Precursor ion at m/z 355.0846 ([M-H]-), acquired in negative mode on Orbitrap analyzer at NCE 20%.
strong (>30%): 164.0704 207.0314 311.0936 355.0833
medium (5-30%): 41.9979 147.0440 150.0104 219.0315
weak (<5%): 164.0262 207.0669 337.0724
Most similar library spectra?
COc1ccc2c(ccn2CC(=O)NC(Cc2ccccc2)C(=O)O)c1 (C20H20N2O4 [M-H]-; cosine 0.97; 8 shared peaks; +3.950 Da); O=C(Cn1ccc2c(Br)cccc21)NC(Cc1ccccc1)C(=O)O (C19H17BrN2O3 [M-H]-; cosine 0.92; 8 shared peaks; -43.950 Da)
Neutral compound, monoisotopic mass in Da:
356.0928
What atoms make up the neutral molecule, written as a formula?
C19H17ClN2O3
Which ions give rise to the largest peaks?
311.0936 C18H16ClN2O-; 207.0314 C10H8ClN2O-; 164.0704 C9H10NO2-
What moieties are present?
carboxylic acid, amide, benzene ring, indole, aryl chloride
Structure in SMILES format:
O=C(Cn1ccc2ccc(Cl)cc21)NC(Cc1ccccc1)C(=O)O
